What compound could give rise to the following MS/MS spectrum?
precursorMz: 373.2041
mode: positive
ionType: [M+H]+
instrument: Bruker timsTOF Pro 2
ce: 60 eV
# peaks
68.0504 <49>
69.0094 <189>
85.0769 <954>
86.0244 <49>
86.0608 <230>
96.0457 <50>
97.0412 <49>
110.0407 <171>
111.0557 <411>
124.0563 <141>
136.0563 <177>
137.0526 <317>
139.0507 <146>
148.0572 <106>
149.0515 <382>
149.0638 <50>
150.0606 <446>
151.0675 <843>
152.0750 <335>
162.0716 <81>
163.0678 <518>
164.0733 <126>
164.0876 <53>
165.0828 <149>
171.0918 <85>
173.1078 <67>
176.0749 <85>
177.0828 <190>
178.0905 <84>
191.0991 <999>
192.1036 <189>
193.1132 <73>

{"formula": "C20H25FN4O2", "rdbe": "10", "smiles": "CCCc1noc(CCCC(=O)N2CCN(C3CC3)c3ccc(F)cc32)n1"}
